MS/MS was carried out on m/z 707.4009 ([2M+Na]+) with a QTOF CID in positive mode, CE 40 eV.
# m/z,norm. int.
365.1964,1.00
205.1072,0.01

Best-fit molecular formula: C19H26N4O2. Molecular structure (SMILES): COC1CC(c2nncn2C)N(Cc2cccc3c2OC(C)(C)C3)C1.
